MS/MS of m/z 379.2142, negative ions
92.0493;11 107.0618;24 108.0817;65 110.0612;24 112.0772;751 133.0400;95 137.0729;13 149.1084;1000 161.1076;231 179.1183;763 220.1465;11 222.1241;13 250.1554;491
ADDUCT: [M-H]-
FORMULA: C22H28N4O2
FRAGMENTS: 250.1554 C13H20N3O2-; 179.1183 C10H15N2O-; 161.1076 C10H13N2-; 149.1084 C9H13N2-; 133.0400 C7H5N2O-; 112.0772 C6H10NO-; 108.0817 C7H10N-
SMILES: CCN(Cc1ccc2[nH]ccc2c1)C(=O)C1CCOC1c1cnn(C(C)C)c1
INSTRUMENT: Bruker timsTOF Pro 2
COLLISION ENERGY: 40 eV
CCS: 189.6
